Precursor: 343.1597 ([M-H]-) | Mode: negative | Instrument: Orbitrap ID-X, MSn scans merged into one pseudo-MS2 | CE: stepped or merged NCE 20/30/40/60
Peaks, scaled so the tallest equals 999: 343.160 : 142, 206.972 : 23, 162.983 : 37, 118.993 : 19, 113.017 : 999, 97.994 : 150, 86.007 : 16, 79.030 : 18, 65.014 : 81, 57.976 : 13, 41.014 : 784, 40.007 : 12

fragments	113.017 C4H5N2S-; 97.994 C3H2N2S-; 65.014 C3HN2-; 41.014 CHN2-
formula	C18H24N4OS
groups	tertiary amine; urea; benzene ring; piperidine; thiazole
smiles	Cc1cnc(NC(=O)NC2CCN(CCc3ccccc3)CC2)s1
